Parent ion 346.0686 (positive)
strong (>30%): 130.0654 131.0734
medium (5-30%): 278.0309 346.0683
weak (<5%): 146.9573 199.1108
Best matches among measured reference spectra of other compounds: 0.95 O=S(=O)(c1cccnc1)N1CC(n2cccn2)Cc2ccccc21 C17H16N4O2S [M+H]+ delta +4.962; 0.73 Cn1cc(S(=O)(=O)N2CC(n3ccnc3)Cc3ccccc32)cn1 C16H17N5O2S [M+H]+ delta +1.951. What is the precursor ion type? [M+H]+. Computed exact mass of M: 345.0606. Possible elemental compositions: C16H15N3O2S2 (+2.2 ppm), C9H17Cl2F4N3O2 (-6.0 ppm), C15H14ClF2NO4 (+9.8 ppm); 105 CHNOPSFCl formulas within 10 ppm. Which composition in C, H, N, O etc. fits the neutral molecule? C16H15N3O2S2. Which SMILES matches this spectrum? O=S(=O)(c1cccs1)N1CC(n2cccn2)Cc2ccccc21. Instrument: Bruker timsTOF Pro 2. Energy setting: 20 eV. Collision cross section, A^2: 170.6.
